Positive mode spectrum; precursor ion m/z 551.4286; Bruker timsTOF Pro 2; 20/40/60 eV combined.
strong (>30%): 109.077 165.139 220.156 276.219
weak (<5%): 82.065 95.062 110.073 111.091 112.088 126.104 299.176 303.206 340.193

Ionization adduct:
[2M+H]+
Mass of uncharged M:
275.2110
Give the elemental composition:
C15H25N5
Which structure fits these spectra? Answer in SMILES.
Cc1n[nH]cc1CNCc1c(C)nn(C(C)(C)C)c1C
